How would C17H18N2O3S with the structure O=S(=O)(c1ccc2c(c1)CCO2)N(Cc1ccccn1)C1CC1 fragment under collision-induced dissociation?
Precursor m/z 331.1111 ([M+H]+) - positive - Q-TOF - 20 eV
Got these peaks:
93.057 [87]
119.049 [3]
119.061 [5]
119.073 [3]
135.044 [3]
147.092 [17]
148.100 [45]
163.087 [5]
167.017 [64]
169.014 [4]
183.012 [30]
185.008 [2]
331.111 [100]
Ion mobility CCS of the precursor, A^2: 174.6
